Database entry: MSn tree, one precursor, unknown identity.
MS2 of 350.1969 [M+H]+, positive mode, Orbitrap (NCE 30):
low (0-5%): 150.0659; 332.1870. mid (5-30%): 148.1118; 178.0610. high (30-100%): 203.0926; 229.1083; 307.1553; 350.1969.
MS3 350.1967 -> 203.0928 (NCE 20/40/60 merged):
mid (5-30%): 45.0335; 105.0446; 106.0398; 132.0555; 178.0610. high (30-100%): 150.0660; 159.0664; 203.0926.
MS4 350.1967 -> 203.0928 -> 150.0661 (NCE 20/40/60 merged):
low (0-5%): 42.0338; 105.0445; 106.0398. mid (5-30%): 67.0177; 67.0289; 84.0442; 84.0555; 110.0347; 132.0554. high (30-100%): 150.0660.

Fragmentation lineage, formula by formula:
C20H24N5O+ -(C10H13N)-> C10H11N4O+ -(C3H3N)-> C7H8N3O+
Q: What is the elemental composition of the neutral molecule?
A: C20H23N5O
Q: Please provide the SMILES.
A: Cc1ccc(C)c(N2CCN(C(=O)c3cc(C)n4nccc4n3)CC2)c1
Q: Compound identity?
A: 1-(2,5-DIMETHYLPHENYL)-4-{7-METHYLPYRAZOLO[1,5-A]PYRIMIDINE-5-CARBONYL}PIPERAZINE
